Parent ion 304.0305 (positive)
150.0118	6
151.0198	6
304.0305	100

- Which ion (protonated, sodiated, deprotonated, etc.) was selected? [M+H]+
- Possible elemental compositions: C14H10ClN3OS (-0.3 ppm), C12H3F6N3 (+0.4 ppm), C9H7F2N5O3S (-1.8 ppm), C16H11Cl2NO (+4.8 ppm); 28 CHNOPSFCl formulas within 5 ppm
- Formula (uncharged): C14H10ClN3OS
- What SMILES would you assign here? C(=O)(CSc1nnc2ccccn12)c1ccc(Cl)cc1
- Instrument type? Orbitrap ID-X
- Collision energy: 20% (normalized)
